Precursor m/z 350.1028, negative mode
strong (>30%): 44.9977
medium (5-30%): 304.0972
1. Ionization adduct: [M+HCOO]-
2. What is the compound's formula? C14H16ClN5O
3. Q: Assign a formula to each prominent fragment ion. 304.0972 C14H15ClN5O-
4. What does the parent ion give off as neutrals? CH2O2 (formic acid from the adduct) to 304.0972
5. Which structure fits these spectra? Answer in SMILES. O=C(NCc1ccc(Cl)cc1)N1CC(Cn2ccnn2)C1
6. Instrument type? Orbitrap ID-X
7. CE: NCE 20
